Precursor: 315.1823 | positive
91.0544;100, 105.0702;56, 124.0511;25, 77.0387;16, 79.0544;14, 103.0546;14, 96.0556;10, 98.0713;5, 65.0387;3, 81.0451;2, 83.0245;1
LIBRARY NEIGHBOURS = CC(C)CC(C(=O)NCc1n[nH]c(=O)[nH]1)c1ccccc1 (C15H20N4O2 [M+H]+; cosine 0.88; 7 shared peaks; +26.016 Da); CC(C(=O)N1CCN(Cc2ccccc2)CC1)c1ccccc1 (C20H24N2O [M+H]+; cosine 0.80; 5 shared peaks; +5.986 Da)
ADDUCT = [M+H]+
NEUTRAL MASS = 314.1743
FORMULA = C17H22N4O2
SMILES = CC(NC(=O)C(=O)Nc1ccn(C)n1)C(C)(C)c1ccccc1
INSTRUMENT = Bruker timsTOF Pro 2
COLLISION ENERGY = 60 eV
CCS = 182.1
